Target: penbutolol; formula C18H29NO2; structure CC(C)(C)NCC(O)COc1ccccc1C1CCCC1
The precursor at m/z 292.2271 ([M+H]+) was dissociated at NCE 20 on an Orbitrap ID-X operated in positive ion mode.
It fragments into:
    mass=292.228, height=323 = C18H30NO2+
    mass=236.165, height=999 = C14H22NO2+
    mass=201.128, height=74 = C14H17O+
    mass=168.102, height=65 = C9H14NO2+
    mass=133.065, height=46 = C9H9O+
    mass=74.060, height=92 = C3H8NO+
    mass=57.070, height=28 = C4H9+
